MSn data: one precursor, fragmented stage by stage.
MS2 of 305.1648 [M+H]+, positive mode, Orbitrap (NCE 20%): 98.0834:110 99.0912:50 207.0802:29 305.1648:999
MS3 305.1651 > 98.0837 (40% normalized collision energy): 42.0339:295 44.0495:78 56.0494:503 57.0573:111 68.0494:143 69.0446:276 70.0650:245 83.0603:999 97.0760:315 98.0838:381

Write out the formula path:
C20H21N2O+ -(C15H11O)-> C5H10N2+
Q: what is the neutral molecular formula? C20H20N2O. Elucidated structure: CN1CCN(c2cc3ccccc3c(=O)c3ccccc23)CC1.
